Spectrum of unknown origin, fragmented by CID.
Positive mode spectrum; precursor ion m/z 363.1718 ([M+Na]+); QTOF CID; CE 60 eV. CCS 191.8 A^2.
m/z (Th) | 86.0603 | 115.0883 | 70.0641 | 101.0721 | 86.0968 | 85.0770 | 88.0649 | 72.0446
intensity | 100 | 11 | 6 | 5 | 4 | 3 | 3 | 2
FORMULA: C17H28N2O3S
GROUPS: amide, tertiary amine, benzene ring
SMILES: S(=O)(=O)(CCN(C)CC(=O)NC(C)(C)C)c1cc(C)ccc1C
